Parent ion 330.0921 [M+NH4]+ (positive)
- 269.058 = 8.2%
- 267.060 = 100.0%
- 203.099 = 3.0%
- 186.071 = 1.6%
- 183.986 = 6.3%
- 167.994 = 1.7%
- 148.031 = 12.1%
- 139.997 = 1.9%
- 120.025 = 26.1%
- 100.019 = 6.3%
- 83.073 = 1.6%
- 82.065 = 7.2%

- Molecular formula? C13H13FN2O4S
- Annotated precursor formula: C13H17FN3O4S+
- Exercise: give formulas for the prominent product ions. 267.060 C12H12FN2O2S+, 183.986 C7H3FNO2S+, 120.025 C7H3FN+, 82.065 C5H8N+
- Structure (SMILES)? CC1(C(=O)O)CCCN1S(=O)(=O)c1cccc(F)c1C#N
- Which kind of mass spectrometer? Bruker timsTOF Pro 2
- Which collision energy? 20/40/60 eV combined
- Collision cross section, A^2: 167.3
